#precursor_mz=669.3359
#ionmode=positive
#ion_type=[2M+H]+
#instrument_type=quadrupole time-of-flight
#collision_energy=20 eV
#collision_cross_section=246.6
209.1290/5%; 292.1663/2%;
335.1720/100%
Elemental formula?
C16H22N4O4
State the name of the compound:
{1-[4-(2,5-dimethylfuran-3-carbonyl)piperazine-1-carbonyl]cyclopropyl}urea
Which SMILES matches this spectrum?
C1CN(C(=O)c2cc(C)oc2C)CCN1C(=O)C1(NC(N)=O)CC1
